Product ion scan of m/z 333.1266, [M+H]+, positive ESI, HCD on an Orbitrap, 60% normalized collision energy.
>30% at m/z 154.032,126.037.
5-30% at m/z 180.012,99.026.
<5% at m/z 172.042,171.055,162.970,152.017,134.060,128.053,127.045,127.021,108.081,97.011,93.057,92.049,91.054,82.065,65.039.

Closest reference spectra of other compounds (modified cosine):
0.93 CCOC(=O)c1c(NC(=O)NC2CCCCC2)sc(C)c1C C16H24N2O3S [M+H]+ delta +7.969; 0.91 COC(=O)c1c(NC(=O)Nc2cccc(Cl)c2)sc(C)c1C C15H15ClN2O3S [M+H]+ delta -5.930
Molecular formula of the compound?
C17H20N2O3S
What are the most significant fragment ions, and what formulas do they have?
180.012 C8H6NO2S+, 154.032 C7H8NOS+, 126.037 C6H8NS+
Annotated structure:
Cc1ccccc1NC(=O)Nc1sc(C)c(C)c1C(=O)OCC
Q: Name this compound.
ethyl 4,5-dimethyl-2-[(2-toluidinocarbonyl)amino]-3-thiophenecarboxylate
